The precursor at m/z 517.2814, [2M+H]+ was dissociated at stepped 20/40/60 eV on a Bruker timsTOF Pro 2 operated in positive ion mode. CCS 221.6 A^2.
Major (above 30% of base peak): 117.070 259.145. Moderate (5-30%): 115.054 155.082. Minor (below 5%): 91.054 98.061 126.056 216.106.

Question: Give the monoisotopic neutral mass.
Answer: 258.1368
Question: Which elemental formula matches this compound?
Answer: C15H18N2O2
Question: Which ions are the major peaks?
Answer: 259.145 C15H19N2O2+, 155.082 C7H11N2O2+, 126.056 C6H8NO2+, 117.070 C9H9+, 115.054 C9H7+
Question: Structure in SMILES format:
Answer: CN1CC(C(=O)NCC=Cc2ccccc2)CC1=O
